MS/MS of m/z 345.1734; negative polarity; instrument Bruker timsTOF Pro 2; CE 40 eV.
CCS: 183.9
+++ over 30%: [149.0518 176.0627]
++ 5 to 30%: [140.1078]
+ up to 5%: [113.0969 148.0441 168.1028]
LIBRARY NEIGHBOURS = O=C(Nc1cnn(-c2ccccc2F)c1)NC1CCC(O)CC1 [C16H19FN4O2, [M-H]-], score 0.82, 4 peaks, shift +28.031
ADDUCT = [M-H]-
CANDIDATE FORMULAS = C18H23FN4O2 (+0.5 ppm), C18H31FOS2 (+1.9 ppm), C13H23F5N4O (+4.3 ppm); 42 CHNOPSFCl formulas within 10 ppm
FORMULA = C18H23FN4O2
SMILES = CC(C)(C)C(=O)NCCCC(=O)Nc1cc(F)ccc1-n1cccn1
NAME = 4-(2,2-dimethylpropanamido)-N-[5-fluoro-2-(1H-pyrazol-1-yl)phenyl]butanamide
